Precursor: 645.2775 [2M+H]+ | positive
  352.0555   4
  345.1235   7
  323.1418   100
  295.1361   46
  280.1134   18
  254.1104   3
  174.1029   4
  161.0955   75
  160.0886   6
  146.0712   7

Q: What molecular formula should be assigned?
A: C17H15FN6
Q: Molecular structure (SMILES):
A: Cc1ccc(NCc2cc(C#N)ccc2F)cc1-n1nnnc1C
Q: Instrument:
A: Bruker timsTOF Pro 2
Q: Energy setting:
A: stepped 20/40/60 eV
Q: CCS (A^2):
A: 245.2
